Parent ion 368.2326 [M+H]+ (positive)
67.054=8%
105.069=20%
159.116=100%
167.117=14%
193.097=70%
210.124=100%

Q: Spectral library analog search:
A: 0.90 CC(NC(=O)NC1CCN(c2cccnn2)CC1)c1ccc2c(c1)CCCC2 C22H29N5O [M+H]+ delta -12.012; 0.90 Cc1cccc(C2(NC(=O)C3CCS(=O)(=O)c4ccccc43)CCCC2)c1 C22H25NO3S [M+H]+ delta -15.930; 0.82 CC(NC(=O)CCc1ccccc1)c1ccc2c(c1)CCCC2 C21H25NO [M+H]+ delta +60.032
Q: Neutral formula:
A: C22H29N3O2
Q: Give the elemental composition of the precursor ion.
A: C22H30N3O2+
Q: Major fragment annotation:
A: 210.124 C10H16N3O2+, 193.097 C10H13N2O2+, 159.116 C12H15+
Q: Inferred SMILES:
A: CCn1ccnc1C1OCCC1C(=O)NC1(c2cccc(C)c2)CCCC1
Q: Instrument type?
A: Orbitrap ID-X
Q: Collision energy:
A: 30% (normalized)
